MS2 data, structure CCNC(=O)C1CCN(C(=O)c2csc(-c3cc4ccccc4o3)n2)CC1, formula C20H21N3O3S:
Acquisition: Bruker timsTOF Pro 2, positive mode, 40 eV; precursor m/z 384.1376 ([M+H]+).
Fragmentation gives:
strong (>30%): 228.0126
medium (5-30%): 156.0453 200.0174 311.0857
weak (<5%): 96.0821 246.0235 257.0395
CCS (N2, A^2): 190.6
